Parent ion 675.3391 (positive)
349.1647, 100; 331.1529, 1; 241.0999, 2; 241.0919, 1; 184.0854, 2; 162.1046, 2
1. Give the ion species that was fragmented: [2M+Na]+
2. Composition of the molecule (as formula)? C18H22N4O2
3. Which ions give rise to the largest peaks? 349.1647 C18H22N4NaO2+
4. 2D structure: COc1ccc(C)cc1NC(=O)C1CCCN1Cc1ncccn1
5. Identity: N-(2-methoxy-5-methylphenyl)-1-[(pyrimidin-2-yl)methyl]pyrrolidine-2-carboxamide
6. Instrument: Bruker timsTOF Pro 2
7. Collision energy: 60 eV
8. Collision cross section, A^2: 252.9
